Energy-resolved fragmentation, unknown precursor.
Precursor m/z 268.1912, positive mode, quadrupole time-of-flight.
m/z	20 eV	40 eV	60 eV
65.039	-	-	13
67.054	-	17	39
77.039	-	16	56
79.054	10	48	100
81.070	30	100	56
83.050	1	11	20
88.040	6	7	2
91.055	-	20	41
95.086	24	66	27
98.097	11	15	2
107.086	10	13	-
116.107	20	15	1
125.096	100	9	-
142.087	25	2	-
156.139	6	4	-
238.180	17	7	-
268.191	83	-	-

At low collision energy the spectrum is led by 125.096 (C8H13O+); at high energy, 79.054 (C6H7+) takes over.
{"adduct": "[M+H]+", "formula": "C15H25NO3", "smiles": "O=C(N1CCCC(CO)C1)C1(C2CC2)CCOCC1"}
